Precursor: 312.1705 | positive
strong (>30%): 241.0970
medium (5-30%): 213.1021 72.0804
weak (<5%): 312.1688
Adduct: [M+H]+
Candidate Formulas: C18H21N3O2 (-0.5 ppm), C13H24F3N3S (-3.5 ppm), C12H27Cl2N5 (-3.6 ppm), C13H21F4N3O (+3.7 ppm), C11H18FN9O (+4.5 ppm); 13 CHNOPSFCl formulas within 5 ppm
Formula: C18H21N3O2
Fragments: 241.0970 C14H13N2O2+, 213.1021 C13H13N2O+, 72.0804 C4H10N+
Rdbe: 10
Smiles: Cc1ccc(-c2ccc(=O)n(C(C)C(=O)N3CCCC3)n2)cc1
Instrument: Orbitrap ID-X
Collision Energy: NCE 15
